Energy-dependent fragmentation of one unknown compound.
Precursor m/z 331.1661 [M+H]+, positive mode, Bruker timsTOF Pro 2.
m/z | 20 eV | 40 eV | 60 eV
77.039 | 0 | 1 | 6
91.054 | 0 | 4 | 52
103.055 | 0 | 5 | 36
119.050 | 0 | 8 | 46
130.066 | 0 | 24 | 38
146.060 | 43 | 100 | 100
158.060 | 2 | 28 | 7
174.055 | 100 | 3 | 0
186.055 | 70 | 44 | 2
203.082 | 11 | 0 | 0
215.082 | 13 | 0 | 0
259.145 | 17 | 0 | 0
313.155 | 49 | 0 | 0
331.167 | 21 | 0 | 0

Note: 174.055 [C10H8NO2+] is the top peak at low CE, replaced by 146.060 [C9H8NO+] once the energy is high.
Formula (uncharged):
C18H22N2O4
Compound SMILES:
Cc1ccc(-c2ocnc2C(=O)NCC(O)C2CCOCC2)cc1
Identity:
N-[2-hydroxy-2-(oxan-4-yl)ethyl]-5-(4-methylphenyl)-1,3-oxazole-4-carboxamide
